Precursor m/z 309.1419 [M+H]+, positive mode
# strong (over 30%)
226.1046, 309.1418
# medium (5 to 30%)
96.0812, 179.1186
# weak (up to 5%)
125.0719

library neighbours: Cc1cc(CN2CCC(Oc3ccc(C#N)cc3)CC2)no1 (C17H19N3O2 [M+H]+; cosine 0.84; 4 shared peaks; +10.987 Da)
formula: C16H18F2N2O2
smiles: Cc1cc(CN2CCC(Oc3ccc(F)cc3F)CC2)no1
instrument: Bruker timsTOF Pro 2
collision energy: 20 eV
